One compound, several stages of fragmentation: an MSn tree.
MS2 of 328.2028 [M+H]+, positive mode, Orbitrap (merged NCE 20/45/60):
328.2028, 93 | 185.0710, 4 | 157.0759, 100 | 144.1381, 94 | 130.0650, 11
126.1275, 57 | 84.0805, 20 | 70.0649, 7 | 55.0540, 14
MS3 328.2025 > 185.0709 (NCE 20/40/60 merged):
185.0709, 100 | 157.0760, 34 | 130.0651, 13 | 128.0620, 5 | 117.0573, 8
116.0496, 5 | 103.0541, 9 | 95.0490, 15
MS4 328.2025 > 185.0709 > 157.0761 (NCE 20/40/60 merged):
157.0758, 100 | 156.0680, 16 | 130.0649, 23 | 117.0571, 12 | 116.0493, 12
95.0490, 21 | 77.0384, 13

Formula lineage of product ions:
C19H26N3O2+ -(C8H17NO)-> C11H9N2O+ -(CO)-> C10H9N2+
{"formula": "C19H25N3O2", "smiles": "CCC1(CO)CCN(C(=O)Cc2ccn(-c3ccccc3)n2)CC1"}
